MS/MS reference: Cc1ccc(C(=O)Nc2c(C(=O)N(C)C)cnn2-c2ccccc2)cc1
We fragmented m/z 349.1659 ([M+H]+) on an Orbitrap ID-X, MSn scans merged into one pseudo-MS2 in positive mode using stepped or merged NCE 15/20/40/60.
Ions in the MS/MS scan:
119.049[1.000] C8H7O+,304.108[0.847] C18H14N3O2+,91.054[0.382] C7H7+,65.038[0.291],46.065[0.269] C2H8N+,119.060[0.141],109.065[0.102]
